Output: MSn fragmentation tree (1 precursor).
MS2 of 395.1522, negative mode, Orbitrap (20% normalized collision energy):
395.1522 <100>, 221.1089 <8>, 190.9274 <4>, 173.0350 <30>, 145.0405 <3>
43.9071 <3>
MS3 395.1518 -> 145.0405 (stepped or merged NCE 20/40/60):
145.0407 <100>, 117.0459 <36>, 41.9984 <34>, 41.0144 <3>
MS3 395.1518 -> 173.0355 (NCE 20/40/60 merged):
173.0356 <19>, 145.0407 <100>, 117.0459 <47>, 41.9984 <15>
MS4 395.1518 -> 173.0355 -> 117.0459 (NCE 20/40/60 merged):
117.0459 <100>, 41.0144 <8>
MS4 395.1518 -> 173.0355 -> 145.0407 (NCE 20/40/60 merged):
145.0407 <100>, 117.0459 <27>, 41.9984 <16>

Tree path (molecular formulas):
C21H20FN4O3- -(C13H15FN2O2)-> C8H5N2O-
C21H20FN4O3- -(C12H15FN2O)-> C9H5N2O2- -(C2O2)-> C7H5N2-
C21H20FN4O3- -(C12H15FN2O)-> C9H5N2O2- -(CO)-> C8H5N2O-
1. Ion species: [M-H]-
2. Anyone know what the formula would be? C21H21FN4O3
3. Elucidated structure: O=C(Nc1cccc(F)c1)C1CCN(C(=O)Cn2c(=O)[nH]c3ccccc32)CC1
